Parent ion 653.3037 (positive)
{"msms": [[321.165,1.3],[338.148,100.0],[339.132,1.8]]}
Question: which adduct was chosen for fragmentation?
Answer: [2M+Na]+
Question: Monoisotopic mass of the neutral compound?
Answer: 315.1583
Question: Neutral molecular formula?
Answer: C17H21N3O3
Question: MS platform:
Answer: Bruker timsTOF Pro 2
Question: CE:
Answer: 40 eV
Question: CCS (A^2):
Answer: 238.9
